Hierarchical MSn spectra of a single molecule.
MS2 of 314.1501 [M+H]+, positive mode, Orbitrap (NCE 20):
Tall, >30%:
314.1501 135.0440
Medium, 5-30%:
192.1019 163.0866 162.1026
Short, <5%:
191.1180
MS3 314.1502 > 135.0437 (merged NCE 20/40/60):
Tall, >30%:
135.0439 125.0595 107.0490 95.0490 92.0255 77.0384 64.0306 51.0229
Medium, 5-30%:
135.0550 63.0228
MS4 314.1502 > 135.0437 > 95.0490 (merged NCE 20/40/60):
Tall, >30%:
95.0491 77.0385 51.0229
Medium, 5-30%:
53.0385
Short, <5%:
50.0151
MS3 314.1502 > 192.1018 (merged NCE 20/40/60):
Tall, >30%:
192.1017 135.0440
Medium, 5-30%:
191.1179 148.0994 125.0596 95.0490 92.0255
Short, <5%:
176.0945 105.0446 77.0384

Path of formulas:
C17H20N3O3+ -(C9H13N3O)-> C8H7O2+ -(C2O)-> C6H7O+
C17H20N3O3+ -(C6H6N2O)-> C11H14NO2+
Formula	C17H19N3O3
Smiles	COc1cccc(C(=O)NCCCNC(=O)c2ccncc2)c1
Name	N-{3-[(3-methoxybenzoyl)amino]propyl}isonicotinamide
